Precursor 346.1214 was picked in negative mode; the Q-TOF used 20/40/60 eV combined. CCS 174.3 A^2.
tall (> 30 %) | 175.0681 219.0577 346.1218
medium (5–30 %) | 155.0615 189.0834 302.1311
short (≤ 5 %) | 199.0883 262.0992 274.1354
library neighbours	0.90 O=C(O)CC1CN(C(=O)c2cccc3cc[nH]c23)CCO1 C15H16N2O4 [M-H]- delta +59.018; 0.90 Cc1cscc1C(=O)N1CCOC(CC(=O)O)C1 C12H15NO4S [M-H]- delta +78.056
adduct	[M-H]-
formula	C17H18FN3O4
fragments	302.1311 C16H17FN3O2-, 175.0681 C10H8FN2-, 155.0615 C10H7N2-
smiles	Cc1nc2cc(F)cc(C(=O)N3CCOC(CC(=O)O)C3)c2nc1C
name	2-[4-(7-fluoro-2,3-dimethylquinoxaline-5-carbonyl)morpholin-2-yl]acetic acid
